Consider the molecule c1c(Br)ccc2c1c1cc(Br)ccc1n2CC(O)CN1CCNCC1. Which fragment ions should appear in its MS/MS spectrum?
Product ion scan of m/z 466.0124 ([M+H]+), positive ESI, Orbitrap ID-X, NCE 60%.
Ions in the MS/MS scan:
tall | 56.0494 / 70.0650 / 99.0915 / 256.9841 / 335.9030
medium | 44.0494 / 82.0649 / 84.0680 / 129.1022 / 143.1180 / 281.9924 / 301.0110
